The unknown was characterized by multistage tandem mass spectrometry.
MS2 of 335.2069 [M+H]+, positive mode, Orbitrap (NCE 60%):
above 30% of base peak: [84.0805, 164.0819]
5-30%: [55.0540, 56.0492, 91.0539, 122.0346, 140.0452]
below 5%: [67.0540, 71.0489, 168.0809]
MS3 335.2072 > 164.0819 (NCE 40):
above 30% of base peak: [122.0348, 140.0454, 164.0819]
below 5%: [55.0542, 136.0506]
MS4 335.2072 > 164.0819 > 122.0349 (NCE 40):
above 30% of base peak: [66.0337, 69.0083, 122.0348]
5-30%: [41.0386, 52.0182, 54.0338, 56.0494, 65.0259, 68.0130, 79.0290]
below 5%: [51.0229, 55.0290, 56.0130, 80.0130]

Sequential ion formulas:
C17H27N4O3+ -(C9H17NO2)-> C8H10N3O+ -(C3H6)-> C5H4N3O+
Q: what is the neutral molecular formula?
C17H26N4O3
Which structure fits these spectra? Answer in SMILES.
O=C(Nc1cc2n(n1)CCCC2)N1CCC(OC2CCOC2)CC1
